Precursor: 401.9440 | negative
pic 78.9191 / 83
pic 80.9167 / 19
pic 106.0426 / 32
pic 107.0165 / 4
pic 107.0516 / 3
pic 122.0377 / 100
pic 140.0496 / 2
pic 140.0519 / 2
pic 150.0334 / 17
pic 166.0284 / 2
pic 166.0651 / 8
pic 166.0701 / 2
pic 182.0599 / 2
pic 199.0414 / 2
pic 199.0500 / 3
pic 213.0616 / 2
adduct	[M-H]-
formula	C14H11BrFNO5S
precursor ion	C14H10BrFNO5S-
fragments	122.0377 C7H6O2-, 106.0426 C7H6O-, 78.9191 Br-
groups	carboxylic acid, phenol, aniline nitrogen, sulfonamide, benzene ring, aryl fluoride, aryl bromide
smiles	Cc1cc(C(=O)O)c(O)c(S(=O)(=O)Nc2ccc(F)cc2Br)c1
instrument	Bruker timsTOF Pro 2
collision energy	60 eV
ccs	172.6
